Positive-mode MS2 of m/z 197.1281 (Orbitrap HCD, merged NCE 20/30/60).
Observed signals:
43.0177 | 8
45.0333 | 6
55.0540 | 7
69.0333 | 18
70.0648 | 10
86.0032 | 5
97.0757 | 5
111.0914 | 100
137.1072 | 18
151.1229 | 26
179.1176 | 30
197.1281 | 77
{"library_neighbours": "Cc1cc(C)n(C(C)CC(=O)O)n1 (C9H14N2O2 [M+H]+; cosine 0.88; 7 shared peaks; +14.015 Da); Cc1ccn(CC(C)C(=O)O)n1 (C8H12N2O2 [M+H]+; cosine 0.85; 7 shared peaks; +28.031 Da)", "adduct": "[M+H]+", "formula": "C10H16N2O2", "fragments": "179.1176 C10H15N2O+, 151.1229 C9H15N2+, 137.1072 C8H13N2+, 111.0914 C6H11N2+, 69.0333 C4H5O+, 55.0540 C4H7+, 45.0333 C2H5O+, 43.0177 C2H3O+", "smiles": "Cc1nn(C(C)CC(=O)O)c(C)c1C"}
